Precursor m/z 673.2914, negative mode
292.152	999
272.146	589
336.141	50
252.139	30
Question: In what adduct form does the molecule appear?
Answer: [2M-H]-
Question: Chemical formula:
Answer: C18H21F2NO3
Question: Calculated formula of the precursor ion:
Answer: C36H41F4N2O6-
Question: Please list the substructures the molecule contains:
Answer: carboxylic acid, amide, benzene ring, pyrrolidine
Question: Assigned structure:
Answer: C1(C(=O)O)(c2ccccc2)CCN(C(=O)C2CCC(F)(F)CC2)C1
Question: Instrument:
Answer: Bruker timsTOF Pro 2
Question: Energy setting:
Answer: 40 eV
Question: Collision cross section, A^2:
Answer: 247.6
